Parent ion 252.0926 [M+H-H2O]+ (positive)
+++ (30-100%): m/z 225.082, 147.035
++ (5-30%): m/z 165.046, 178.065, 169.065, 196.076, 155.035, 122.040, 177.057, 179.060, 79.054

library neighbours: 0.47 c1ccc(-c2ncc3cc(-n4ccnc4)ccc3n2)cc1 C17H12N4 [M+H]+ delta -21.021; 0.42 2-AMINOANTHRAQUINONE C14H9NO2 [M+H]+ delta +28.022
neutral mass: 269.0964
formula: C15H12FN3O
fragments: 225.082 C14H10FN2+; 178.065 C13H8N+; 177.057 C13H7N+; 147.035 C8H4FN2+; 122.040 C7H5FN+
smiles: c1cccc(C2=NC(N)C(=O)Nc3c(F)cccc32)c1
instrument: Orbitrap ID-X
collision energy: 60% (normalized)
